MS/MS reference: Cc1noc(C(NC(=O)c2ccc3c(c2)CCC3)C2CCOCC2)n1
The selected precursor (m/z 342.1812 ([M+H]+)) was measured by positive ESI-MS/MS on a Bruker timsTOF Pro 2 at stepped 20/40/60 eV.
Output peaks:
msms:
  91.0544: 7  # C7H7+
  115.0545: 17  # C9H7+
  117.0702: 23  # C9H9+
  145.0653: 100  # C10H9O+
CCS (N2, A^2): 185.1
